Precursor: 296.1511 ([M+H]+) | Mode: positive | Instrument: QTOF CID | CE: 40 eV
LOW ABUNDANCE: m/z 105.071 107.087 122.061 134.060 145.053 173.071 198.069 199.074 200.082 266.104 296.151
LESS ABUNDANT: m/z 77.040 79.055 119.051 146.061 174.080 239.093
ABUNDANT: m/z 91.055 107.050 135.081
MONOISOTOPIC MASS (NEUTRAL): 295.1433. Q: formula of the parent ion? C16H18N5O+. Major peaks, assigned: 174.080 C8H8N5+; 135.081 C9H11O+; 119.051 C8H7O+; 107.050 C7H7O+; 105.071 C8H9+; 91.055 C7H7+; 79.055 C6H7+; 77.040 C6H5+. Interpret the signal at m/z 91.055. C7H7+. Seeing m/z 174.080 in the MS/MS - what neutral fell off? C8H10O. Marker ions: 91.055 = benzyl/tropylium, 77.040 = phenyl. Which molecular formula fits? C16H17N5O. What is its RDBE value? 11. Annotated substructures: benzene ring, pyrazole. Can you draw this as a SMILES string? n1cccn1-c1cncc(NCc2cccc(OCC)c2)n1.
